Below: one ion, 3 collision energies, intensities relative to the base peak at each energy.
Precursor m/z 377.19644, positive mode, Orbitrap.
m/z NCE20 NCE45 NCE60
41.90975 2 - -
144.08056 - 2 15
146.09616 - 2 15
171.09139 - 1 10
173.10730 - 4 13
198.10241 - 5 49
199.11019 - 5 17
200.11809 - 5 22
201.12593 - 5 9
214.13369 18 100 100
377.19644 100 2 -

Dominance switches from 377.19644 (C22H25N4O2+) to 214.13369 (C13H16N3+) across the collision energy range.
What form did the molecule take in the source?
[M+H]+
Which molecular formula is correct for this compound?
C22H24N4O2
In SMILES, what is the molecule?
CC(=O)c1cccc(NC(=O)Cn2cc(-c3ccc(C)cc3)c(N(C)C)n2)c1
